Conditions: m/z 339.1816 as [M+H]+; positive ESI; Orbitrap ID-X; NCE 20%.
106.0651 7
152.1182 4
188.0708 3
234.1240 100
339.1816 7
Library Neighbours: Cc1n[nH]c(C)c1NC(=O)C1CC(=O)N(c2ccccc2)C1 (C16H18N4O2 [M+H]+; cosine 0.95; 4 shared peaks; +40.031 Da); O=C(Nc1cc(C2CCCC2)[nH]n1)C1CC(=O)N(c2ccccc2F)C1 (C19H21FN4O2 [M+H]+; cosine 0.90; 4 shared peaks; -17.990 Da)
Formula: C19H22N4O2
Groups: amide, lactam, benzene ring, pyrazole
Name: N-(5-cyclopentyl-1H-pyrazol-3-yl)-5-oxo-1-phenylpyrrolidine-3-carboxamide
Smiles: O=C(Nc1cc(C2CCCC2)[nH]n1)C1CC(=O)N(c2ccccc2)C1
